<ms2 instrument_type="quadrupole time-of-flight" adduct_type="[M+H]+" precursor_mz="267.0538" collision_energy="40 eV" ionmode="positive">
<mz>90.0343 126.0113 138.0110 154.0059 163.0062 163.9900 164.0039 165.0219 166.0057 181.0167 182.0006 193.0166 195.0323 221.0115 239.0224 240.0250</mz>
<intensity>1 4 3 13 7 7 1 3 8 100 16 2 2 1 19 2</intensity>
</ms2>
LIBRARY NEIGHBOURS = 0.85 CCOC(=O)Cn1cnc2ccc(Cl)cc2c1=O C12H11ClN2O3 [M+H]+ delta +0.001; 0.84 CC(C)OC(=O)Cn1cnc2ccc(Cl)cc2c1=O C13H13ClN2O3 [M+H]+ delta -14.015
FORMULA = C12H11ClN2O3
FRAGMENTS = 239.0224 C10H8ClN2O3+; 181.0167 C8H6ClN2O+; 163.0062 C8H4ClN2+
SMILES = CCOC(=O)Cn1cnc2cc(Cl)ccc2c1=O
NAME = ethyl 2-(7-chloro-4-oxo-3,4-dihydroquinazolin-3-yl)acetate
